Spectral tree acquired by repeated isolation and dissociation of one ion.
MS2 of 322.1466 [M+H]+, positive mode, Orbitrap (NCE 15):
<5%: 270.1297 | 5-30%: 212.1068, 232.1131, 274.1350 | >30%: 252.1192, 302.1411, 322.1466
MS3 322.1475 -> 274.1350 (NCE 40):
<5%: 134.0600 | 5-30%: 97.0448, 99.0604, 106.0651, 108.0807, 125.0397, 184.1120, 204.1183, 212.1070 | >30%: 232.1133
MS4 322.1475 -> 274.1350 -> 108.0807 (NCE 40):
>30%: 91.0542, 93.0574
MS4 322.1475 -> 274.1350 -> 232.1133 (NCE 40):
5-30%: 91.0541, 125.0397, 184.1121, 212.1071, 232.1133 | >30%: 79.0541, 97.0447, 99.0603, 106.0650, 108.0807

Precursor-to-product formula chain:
C15H18F2N5O+ -(FHN2)-> C15H17FN3O+ -(C8H7FN2O)-> C7H10N+
C15H18F2N5O+ -(FHN2)-> C15H17FN3O+ -(CH2N2)-> C14H15FNO+
- Composition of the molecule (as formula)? C15H17F2N5O
- Output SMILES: n1nc(Cc2cccc(NC(=O)C3CCCC(F)(F)C3)c2)n[nH]1
